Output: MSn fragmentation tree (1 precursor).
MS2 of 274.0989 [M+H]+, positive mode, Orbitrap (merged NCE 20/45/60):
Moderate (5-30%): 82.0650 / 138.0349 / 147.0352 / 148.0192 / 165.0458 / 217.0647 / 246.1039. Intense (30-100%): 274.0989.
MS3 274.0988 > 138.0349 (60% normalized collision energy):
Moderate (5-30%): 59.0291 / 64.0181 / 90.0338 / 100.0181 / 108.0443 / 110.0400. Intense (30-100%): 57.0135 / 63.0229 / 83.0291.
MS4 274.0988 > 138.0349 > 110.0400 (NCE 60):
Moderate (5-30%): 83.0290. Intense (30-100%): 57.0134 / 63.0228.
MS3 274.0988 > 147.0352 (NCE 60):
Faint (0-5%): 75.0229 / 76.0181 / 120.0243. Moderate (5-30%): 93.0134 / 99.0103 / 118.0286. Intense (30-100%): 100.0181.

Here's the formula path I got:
C14H13FN3O2+ -(C6H9NO2)-> C8H4FN2+
Formula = C14H12FN3O2
Smiles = n1c(-c2coc(CCC)n2)[nH]c(=O)c2c(F)cccc12
